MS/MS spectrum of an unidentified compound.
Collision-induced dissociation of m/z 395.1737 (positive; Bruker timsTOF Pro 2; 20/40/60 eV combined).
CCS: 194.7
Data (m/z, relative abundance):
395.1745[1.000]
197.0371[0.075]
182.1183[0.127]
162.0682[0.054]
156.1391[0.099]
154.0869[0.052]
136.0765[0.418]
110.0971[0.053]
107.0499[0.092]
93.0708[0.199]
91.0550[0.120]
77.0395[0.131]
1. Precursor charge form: [M+H]+
2. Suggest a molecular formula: C20H27ClN2O4
3. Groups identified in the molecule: urea; benzene ring; pyrrolidine; aryl chloride
4. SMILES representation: C1CN(C(=O)NCCc2cc(Cl)c3c(c2)OCCO3)CC12CC(OCC)C2
5. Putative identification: N-[2-(8-chloro-2,3-dihydro-1,4-benzodioxin-6-yl)ethyl]-2-ethoxy-6-azaspiro[3.4]octane-6-carboxamide
